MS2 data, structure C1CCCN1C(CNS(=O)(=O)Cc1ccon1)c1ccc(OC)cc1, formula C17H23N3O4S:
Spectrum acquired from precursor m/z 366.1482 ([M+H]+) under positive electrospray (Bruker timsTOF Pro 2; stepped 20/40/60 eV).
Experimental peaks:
M/Z Abundance
72.0808 0.14
106.0649 0.04
121.0649 0.04
134.0602 0.84
149.0840 1.00
214.0867 0.04
231.1135 0.39
366.1485 0.05
CCS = 181.6
